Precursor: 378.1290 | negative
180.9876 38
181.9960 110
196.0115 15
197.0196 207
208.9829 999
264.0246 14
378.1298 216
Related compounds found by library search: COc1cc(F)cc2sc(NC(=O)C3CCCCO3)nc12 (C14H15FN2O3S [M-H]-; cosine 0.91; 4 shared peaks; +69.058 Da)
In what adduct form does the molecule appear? [M-H]-
Neutral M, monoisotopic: 379.1366
Formula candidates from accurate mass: C18H22FN3O3S (-0.8 ppm), C11H22N7O6P (-1.7 ppm), C15H20F3N3O5 (+2.0 ppm), C14H26N3O5PS (+8.4 ppm), C13H19F6N3O3 (+8.5 ppm); 110 CHNOPSFCl formulas within 10 ppm
Candidate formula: C18H22FN3O3S
Main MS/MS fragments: 208.9829 C8H2FN2O2S-; 197.0196 C8H6FN2OS-; 181.9960 C7H3FN2OS-
Putative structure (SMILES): COc1cc(F)cc2sc(NC(=O)C3COCCN3C3CCCC3)nc12
Assigned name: 4-cyclopentyl-N-(6-fluoro-4-methoxy-1,3-benzothiazol-2-yl)morpholine-3-carboxamide
Which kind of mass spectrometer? Bruker timsTOF Pro 2
Which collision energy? 40 eV
Collision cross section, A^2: 192.9
